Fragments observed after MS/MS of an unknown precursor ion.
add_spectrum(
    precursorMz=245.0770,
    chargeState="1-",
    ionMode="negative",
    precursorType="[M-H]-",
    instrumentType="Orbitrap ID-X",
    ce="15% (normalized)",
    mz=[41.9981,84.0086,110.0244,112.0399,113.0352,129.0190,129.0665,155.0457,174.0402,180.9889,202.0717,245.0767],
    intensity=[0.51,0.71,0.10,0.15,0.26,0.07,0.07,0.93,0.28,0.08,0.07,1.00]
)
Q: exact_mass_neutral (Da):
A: 246.0852
Q: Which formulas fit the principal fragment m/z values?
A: 174.0402 C6H8NO5-, 155.0457 C6H7N2O3-, 113.0352 C4H5N2O2-, 84.0086 C3H2NO2-, 41.9981 CNO-
Q: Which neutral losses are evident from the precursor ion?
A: C5H8O4 (an anhydropentose) to 113.0352
Q: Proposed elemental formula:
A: C9H14N2O6
Q: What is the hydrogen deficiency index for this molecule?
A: 4
Q: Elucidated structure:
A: O=C1CCN(C2OC(CO)C(O)C2O)C(=O)N1
Q: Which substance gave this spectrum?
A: 5,6-Dihydrouridine
